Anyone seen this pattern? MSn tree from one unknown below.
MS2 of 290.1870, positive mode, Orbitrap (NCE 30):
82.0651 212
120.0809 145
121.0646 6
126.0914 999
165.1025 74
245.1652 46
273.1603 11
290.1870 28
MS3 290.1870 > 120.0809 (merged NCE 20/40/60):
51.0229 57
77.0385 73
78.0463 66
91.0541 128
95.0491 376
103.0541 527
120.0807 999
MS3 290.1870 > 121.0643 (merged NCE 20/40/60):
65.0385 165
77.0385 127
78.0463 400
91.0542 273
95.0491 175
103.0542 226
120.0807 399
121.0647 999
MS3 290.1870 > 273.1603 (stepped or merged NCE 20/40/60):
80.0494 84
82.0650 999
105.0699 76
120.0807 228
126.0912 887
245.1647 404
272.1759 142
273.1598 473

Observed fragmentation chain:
C16H24N3O2+ -(C8H14N2O2)-> C8H10N+
C16H24N3O2+ -(H3N)-> C16H21N2O2+
Question: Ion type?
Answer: [M+H]+
Question: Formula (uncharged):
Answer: C16H23N3O2
Question: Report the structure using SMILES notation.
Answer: NC(=O)C(Cc1ccccc1)NC(=O)CCC1CCNC1
Question: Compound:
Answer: 3-phenyl-2-[3-(pyrrolidin-3-yl)propanamido]propanamide
